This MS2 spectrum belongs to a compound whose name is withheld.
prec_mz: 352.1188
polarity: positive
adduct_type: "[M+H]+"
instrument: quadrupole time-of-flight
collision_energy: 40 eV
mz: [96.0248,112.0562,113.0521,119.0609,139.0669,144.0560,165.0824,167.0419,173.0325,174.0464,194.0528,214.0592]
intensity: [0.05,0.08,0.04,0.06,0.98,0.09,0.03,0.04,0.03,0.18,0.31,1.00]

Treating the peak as [M+H]+ leaves a neutral of 352.1188 - 1.0073 = 351.1115 Da.
There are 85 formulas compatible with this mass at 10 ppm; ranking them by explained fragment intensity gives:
C16H13F4N5 +2.3 ppm, 100%
C18H14FN5O2 -4.6 ppm, 100%
C13H17N7O3S +0.5 ppm, 96%
C13H14F5N5O -0.9 ppm, 94%
C11H19F2N7S2 +1.1 ppm, 91%
Tied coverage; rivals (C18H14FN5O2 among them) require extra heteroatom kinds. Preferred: C16H13F4N5, +2.3 ppm, RDBE 11.
Fragment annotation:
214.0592 C9H7F3N3+, loss of C7H7FN2
194.0528 C9H6F2N3+, loss of C7H8F2N2
174.0464 C9H5FN3+, loss of C7H9F3N2
167.0419 C8H5F2N2+, loss of C8H9F2N3
144.0560 C8H6N3+, loss of C8H8F4N2
139.0669 C7H8FN2+, loss of C9H6F3N3
119.0609 C7H7N2+, loss of C9H7F4N3
113.0521 C5H6FN2+, loss of C11H8F3N3
96.0248 C5H3FN+, loss of C11H11F3N4
Everything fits N#Cc1ccc(C(F)(F)F)nc1N1CCN(c2ncccc2F)CC1, a C16H13F4N5 molecule.
